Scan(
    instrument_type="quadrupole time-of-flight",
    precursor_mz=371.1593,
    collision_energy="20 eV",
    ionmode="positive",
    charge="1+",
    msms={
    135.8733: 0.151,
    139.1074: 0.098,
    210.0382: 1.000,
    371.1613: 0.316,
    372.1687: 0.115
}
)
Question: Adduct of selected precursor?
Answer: [M+Na]+
Question: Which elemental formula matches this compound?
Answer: C19H20N6O
Question: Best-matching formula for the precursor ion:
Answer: C19H20N6NaO+
Question: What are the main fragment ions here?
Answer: 210.0382 C8H5N5NaO+
Question: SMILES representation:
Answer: CCC1c2ccccc2CCN1C(=O)Nc1cnn(-c2ncccn2)c1
